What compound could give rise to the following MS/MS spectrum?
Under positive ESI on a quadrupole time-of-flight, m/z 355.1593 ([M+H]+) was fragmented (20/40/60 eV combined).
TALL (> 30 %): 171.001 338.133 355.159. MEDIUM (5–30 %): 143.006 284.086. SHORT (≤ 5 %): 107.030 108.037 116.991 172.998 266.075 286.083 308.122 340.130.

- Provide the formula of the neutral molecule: C18H24ClFN2O2
- Which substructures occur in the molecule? amide; primary amine; benzene ring; piperidine; aryl fluoride; aryl chloride
- Molecular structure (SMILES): Cc1ccc(C(=O)N2CCC(C3CC(N)CCO3)CC2)c(F)c1Cl
- Identify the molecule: 2-[1-(3-chloro-2-fluoro-4-methylbenzoyl)piperidin-4-yl]oxan-4-amine
